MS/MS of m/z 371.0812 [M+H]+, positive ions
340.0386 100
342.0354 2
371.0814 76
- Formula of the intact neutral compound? C14H18ClF3N2O2S
- Functional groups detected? secondary amine, sulfonamide, benzene ring, piperidine, trifluoromethyl, aryl chloride
- Proposed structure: CNCC1CCN(S(=O)(=O)c2ccc(Cl)c(C(F)(F)F)c2)CC1
- Instrument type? Bruker timsTOF Pro 2
- Which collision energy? 20 eV
- CCS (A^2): 181.0
